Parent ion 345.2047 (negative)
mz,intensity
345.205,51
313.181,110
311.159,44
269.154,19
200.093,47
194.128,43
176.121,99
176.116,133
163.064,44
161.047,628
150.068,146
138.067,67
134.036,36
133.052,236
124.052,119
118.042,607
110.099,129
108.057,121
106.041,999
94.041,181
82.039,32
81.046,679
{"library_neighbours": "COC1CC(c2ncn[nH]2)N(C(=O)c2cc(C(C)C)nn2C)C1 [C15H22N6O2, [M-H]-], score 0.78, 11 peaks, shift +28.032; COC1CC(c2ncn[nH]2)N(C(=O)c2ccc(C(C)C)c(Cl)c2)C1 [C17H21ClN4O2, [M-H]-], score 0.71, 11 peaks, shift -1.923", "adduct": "[M-H]-", "formula": "C17H26N6O2", "precursor_ion": "C17H25N6O2-", "smiles": "CCC(CC)n1nc(C)cc1C(=O)N1CC(OC)CC1c1ncn[nH]1", "instrument": "Bruker timsTOF Pro 2", "collision_energy": "40 eV", "ccs": "192.7"}
